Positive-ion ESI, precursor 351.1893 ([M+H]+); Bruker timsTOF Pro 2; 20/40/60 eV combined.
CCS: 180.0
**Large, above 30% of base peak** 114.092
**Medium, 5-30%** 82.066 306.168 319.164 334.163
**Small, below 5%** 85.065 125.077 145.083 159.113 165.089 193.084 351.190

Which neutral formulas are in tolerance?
C16H25F3N2O3 (+0.8 ppm), C14H24F6N2O (+7.8 ppm), C19H30N2S2 (-8.6 ppm); 42 CHNOPSFCl formulas within 10 ppm
What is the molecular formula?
C16H25F3N2O3
Translate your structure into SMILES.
COCC1(C(N)=O)CCCN1C(=O)CC1CCC(C(F)(F)F)CC1
